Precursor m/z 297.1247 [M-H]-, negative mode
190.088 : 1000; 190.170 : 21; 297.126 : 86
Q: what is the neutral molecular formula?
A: C17H18N2O3
Q: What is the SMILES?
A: O=C(NCc1ccc(O)nc1)c1ccc2c(c1O)CCCC2
Q: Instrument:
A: Bruker timsTOF Pro 2
Q: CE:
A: 20 eV
Q: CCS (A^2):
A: 177.1
